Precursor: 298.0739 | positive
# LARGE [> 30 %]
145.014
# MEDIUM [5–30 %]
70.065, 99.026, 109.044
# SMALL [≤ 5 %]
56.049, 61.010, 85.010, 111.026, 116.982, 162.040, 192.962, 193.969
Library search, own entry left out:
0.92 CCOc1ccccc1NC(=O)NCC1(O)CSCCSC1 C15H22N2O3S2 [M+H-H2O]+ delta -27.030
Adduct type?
[M+H-H2O]+
Provide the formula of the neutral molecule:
C14H18FNO2S2
Can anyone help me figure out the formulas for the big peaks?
145.014 C6H9S2+; 99.026 C5H7S+; 70.065 C4H8N+
Which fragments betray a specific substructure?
109.044 = fluorobenzyl
Detected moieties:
amide, alcohol, thioether, benzene ring, aryl fluoride
Which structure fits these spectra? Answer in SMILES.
O=C(Cc1ccc(F)cc1)NCC1(O)CSCCSC1
Instrument:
Orbitrap ID-X
Collision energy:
NCE 30%
